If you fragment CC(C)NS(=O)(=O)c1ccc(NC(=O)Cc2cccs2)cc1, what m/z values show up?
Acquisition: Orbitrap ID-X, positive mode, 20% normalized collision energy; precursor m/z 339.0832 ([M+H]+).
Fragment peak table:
big peaks [30-100%]: 280.0101 / 297.0366 | mid-size peaks [5-30%]: 97.0106 / 99.0262 / 108.0444 / 216.0480
